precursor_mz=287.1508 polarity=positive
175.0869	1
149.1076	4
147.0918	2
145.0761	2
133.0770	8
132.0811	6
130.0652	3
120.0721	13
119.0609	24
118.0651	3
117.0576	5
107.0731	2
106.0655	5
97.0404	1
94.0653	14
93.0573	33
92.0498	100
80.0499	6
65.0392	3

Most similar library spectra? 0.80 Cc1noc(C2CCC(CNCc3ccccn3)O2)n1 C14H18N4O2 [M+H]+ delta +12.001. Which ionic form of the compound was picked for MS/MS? [M+H]+. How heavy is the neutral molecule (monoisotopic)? 286.1430. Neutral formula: C15H18N4O2. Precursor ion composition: C15H19N4O2+. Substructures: urea; pyridine. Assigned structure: Cc1noc(C)c1NC(=O)N(Cc1cccnc1)C1CC1. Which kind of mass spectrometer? Bruker timsTOF Pro 2. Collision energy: 40 eV. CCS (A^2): 174.9.
